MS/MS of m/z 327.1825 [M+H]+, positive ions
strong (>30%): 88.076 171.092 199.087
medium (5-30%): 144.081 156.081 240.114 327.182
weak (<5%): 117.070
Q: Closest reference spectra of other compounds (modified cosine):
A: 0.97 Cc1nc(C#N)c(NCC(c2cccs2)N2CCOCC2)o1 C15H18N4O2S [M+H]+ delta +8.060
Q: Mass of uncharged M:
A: 326.1743
Q: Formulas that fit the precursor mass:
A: C16H27N2O3P (-2.2 ppm), C18H22N4O2 (+2.9 ppm), C14H30O6S (-3.3 ppm), C15H28F2O3S (+7.7 ppm); 32 CHNOPSFCl formulas within 10 ppm
Q: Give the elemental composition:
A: C18H22N4O2
Q: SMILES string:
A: Cc1ccc(C(CNc2oc(C)nc2C#N)N2CCOCC2)cc1
Q: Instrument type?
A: Bruker timsTOF Pro 2
Q: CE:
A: 20 eV
Q: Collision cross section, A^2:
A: 179.3
